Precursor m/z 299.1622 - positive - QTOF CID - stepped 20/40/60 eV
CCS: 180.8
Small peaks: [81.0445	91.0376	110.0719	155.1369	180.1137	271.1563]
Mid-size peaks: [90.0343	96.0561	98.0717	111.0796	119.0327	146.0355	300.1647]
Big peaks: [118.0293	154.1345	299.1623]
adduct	[M+H]+
formula	C15H18N6O
smiles	CC(C)Cc1cc(NC(=O)c2ccc3[nH]nnc3c2)n(C)n1
name	N-[1-methyl-3-(2-methylpropyl)-1H-pyrazol-5-yl]-1H-1,2,3-benzotriazole-5-carboxamide
